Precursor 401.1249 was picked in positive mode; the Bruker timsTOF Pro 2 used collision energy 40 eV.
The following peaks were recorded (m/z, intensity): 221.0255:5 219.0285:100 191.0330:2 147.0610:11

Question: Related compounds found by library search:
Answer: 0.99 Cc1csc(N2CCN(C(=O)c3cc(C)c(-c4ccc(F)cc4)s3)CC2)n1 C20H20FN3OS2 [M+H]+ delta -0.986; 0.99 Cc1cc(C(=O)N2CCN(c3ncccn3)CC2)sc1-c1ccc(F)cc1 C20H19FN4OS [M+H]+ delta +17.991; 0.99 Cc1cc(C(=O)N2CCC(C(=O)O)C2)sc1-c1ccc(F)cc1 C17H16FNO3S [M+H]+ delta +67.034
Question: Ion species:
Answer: [M+H]+
Question: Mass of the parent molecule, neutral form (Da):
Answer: 400.1169
Question: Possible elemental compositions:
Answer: C13H18FN8O4P (+0.9 ppm), C20H18F2N4OS (+1.7 ppm), C16H24ClF3N2O2S (-5.7 ppm); 184 CHNOPSFCl formulas within 10 ppm
Question: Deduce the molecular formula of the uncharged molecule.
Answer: C20H18F2N4OS
Question: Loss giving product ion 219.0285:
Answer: C8H11FN4
Question: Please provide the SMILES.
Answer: Fc1ccc(-c2sc(C(=O)N3CCN(c4ncc(F)cn4)CC3)cc2C)cc1
